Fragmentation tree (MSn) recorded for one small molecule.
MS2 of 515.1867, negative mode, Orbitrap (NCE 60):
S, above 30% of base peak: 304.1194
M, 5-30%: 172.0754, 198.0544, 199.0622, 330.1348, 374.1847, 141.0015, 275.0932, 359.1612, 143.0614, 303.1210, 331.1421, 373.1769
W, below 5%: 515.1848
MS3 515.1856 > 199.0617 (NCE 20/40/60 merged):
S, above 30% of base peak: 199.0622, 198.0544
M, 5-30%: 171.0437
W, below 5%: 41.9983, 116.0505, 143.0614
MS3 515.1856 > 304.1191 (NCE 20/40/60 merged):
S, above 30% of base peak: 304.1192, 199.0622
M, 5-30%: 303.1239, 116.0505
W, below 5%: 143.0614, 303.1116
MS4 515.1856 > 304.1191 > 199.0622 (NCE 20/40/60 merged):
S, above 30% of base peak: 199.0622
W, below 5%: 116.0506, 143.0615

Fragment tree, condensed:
C27H27N6O3S- -(C10H13NO2S)-> C17H14N5O- -(C7H7N)-> C10H7N4O-
adduct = [M-H]-
formula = C27H28N6O3S
name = bpr1j-097
smiles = CN1CCN(c2ccc(C(=O)Nc3cc(-c4cccc(NS(=O)(=O)c5ccccc5)c4)[nH]n3)cc2)CC1
